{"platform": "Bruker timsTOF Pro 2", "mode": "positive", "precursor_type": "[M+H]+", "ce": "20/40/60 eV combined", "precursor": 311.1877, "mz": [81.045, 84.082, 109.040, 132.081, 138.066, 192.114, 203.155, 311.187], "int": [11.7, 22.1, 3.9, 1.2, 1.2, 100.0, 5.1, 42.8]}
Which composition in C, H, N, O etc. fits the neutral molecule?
C18H22N4O
Calculate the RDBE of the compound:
10
What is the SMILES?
O=C(Cc1ccn[nH]1)N1CCCC1CN1CCc2ccccc21
Assigned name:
1-{2-[(2,3-dihydro-1H-indol-1-yl)methyl]pyrrolidin-1-yl}-2-(1H-pyrazol-5-yl)ethan-1-one
